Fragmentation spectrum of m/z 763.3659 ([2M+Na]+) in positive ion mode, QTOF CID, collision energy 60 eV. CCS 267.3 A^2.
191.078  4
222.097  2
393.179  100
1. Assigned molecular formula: C21H26N2O4
